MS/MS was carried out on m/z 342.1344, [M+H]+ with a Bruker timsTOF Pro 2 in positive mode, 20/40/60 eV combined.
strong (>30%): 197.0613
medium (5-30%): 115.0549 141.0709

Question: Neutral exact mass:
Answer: 341.1263
Question: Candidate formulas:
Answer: C15H15F4N5 (+2.2 ppm), C19H19NO5 (+2.3 ppm), C11H21ClF5N3O (-6.5 ppm); 57 CHNOPSFCl formulas within 10 ppm
Question: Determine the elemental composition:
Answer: C19H19NO5
Question: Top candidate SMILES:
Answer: O=C(O)CC1COCCN1C(=O)c1ccc(Oc2ccccc2)cc1
